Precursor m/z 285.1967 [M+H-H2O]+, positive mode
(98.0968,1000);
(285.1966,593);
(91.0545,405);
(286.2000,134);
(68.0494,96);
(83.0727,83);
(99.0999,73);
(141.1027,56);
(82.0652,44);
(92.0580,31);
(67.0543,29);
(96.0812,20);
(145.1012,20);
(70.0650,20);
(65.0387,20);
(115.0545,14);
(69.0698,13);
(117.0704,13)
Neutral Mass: 302.1994
Formula: C18H26N2O2
Fragments: 141.1027 C7H13N2O+, 98.0968 C6H12N+, 91.0545 C7H7+, 83.0727 C5H9N+, 82.0652 C5H8N+, 68.0494 C4H6N+
Smiles: CN(CC(O)C1CC1)C(=O)NCC1(c2ccccc2)CCC1
Name: 3-(2-cyclopropyl-2-hydroxyethyl)-3-methyl-1-[(1-phenylcyclobutyl)methyl]urea
Instrument: Bruker timsTOF Pro 2
Collision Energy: stepped 20/40/60 eV
Ccs: 168.3
